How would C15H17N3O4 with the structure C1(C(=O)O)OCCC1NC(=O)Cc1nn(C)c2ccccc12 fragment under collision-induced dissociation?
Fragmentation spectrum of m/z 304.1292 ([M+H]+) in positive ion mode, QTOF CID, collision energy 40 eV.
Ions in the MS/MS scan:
mz_array = { 91.054, 118.065, 145.076, 169.023, 173.070 };
intensity_array = { 252, 321, 999, 71, 545 };
annotation = ["", "", "C9H9N2+", "", "C10H9N2O+"]
